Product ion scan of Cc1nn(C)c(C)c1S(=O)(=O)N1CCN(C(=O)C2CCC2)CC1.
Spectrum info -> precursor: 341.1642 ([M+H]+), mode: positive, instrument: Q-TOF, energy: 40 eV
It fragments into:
m/e	INTENSITY [%]
173.0387	100
111.0920	41
85.0761	16
259.1232	13
125.0716	10
149.0384	9
109.0767	9
175.0334	6
83.0600	5
191.0362	4
83.0493	3
84.0681	2
175.0545	2
